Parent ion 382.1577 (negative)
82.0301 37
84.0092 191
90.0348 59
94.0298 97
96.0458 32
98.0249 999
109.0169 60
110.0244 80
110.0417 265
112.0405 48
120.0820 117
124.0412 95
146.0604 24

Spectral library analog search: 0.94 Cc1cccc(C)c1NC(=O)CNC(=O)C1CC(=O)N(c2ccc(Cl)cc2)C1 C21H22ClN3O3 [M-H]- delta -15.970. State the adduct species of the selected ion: [M-H]-. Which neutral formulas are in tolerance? C21H22FN3O3 (+1.2 ppm), C16H26ClN7S (-2.4 ppm), C13H29N5O4S2 (-2.9 ppm), C15H31Cl2N5S (-7.2 ppm), C13H23F2N5O6 (+8.7 ppm); 83 CHNOPSFCl formulas within 10 ppm. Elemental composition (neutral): C21H22FN3O3. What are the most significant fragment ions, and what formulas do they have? 110.0417 C6H5FN-; 98.0249 C4H4NO2-; 84.0092 C3H2NO2-. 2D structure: Cc1cccc(NC(=O)CNC(=O)C2CC(=O)N(c3ccccc3F)C2)c1C. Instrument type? Bruker timsTOF Pro 2. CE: 60 eV. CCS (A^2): 189.6.
